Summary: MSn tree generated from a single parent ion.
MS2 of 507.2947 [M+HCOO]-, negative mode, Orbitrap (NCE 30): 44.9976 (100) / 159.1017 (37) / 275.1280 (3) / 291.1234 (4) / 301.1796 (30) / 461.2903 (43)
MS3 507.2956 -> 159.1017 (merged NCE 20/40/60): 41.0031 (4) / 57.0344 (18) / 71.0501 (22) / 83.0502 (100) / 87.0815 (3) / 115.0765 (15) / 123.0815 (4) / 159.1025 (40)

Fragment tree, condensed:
C28H43O8- -(C20H28O5)-> C8H15O3-
Question: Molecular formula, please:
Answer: C27H42O6
Question: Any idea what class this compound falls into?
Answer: Lipids and lipid-like molecules > Steroids and steroid derivatives
Question: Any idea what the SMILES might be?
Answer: C1CC2(C)C(=CCC2C(C)(O)C(O)CCC(C)(C)O)C2=C1C1(C)CC(O)C(O)CC1C(=O)C2
Question: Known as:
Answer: Podecdysone B
Question: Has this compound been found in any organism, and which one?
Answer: Niedenzuella multiglandulosa
